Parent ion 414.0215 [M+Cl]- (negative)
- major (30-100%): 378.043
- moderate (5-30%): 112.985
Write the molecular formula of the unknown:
C15H16F3NO3S2
Which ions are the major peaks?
378.043 C15H15F3NO3S2-
Canonical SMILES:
COC(CNS(=O)(=O)Cc1ccc(C(F)(F)F)cc1)c1ccsc1
Instrument:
Orbitrap ID-X
Energy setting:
NCE 15
